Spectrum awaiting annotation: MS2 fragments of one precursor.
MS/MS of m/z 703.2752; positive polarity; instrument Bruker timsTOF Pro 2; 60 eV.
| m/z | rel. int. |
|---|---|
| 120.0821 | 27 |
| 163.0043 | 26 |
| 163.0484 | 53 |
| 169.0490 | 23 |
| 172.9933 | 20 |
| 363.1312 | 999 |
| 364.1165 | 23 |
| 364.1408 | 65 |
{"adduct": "[2M+Na]+", "neutral_mass": "340.1423", "formula": "C19H20N2O4", "rdbe": "11", "groups": "ester, amide, benzene ring", "smiles": "CCOC(=O)c1ccc2c(c1)CCCN2C(=O)c1cc(C2CC2)no1", "name": "ethyl 1-(3-cyclopropyl-1,2-oxazole-5-carbonyl)-1,2,3,4-tetrahydroquinoline-6-carboxylate"}
